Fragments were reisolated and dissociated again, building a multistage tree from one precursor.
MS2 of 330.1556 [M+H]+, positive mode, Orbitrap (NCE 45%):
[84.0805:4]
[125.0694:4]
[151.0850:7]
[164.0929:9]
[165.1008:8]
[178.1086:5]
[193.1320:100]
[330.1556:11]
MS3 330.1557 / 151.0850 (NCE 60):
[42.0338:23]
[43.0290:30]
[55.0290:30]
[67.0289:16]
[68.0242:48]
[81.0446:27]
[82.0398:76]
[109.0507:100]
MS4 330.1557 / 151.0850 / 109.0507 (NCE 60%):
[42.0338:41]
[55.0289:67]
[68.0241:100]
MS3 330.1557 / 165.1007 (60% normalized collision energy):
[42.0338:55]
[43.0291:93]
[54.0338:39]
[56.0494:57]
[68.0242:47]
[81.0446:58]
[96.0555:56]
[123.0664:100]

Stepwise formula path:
C16H20N5O3+, minus C10H11O3 gives C6H9N5+, minus C2H4N gives C4H5N4+
C16H20N5O3+, minus C9H9O3 gives C7H11N5+
formula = C16H19N5O3
smiles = Nc1nc(COc2ccc3c(c2)OCO3)nc(N2CCCCC2)n1
